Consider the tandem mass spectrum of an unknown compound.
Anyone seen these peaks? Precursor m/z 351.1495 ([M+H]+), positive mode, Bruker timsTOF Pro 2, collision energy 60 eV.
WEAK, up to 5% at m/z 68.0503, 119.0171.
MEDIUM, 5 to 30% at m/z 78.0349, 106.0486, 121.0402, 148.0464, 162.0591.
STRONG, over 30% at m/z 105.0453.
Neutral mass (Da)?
350.1413
What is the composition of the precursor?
C16H23N4O3S+
Peak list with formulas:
162.0591 C6H12NO2S+, 119.0171 C4H7O2S+, 78.0349 C5H4N+
Any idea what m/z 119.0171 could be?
C4H7O2S+
What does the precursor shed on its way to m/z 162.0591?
C10H11N3O
Molecular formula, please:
C16H22N4O3S
What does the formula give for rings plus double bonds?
8
What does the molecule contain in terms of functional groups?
sulfone, tertiary amine, pyridine
Putative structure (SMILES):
CCCCN(Cc1nc(-c2cccnc2)no1)C1CCS(=O)(=O)C1
